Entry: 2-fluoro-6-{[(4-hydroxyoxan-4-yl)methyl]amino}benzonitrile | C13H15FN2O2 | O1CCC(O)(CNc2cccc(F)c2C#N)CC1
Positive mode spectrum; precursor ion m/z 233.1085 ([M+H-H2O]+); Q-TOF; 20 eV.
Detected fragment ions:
215.0985 (100), 216.0825 (92), 97.0659 (38), 203.0982 (23), 200.0746 (21), 233.1094 (20), 198.0726 (17), 148.0559 (13), 188.0874 (13), 186.0719 (11), 187.0689 (10), 172.0563 (8), 189.0839 (7), 173.0622 (7), 202.0894 (7), 213.0836 (7), 150.0596 (5), 147.0367 (4), 149.0510 (4), 160.0552 (4)
